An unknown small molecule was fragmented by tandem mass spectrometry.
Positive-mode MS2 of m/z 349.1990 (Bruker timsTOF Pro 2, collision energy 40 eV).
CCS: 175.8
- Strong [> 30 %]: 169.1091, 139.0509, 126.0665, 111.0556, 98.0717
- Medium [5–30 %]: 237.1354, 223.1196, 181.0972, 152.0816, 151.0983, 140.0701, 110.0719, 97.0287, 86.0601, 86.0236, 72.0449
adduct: [M+H]+
formula: C16H24N6O3
smiles: C(CCC(=O)N1CCOC(c2nc(C)n[nH]2)C1)c1nc(C(C)C)no1
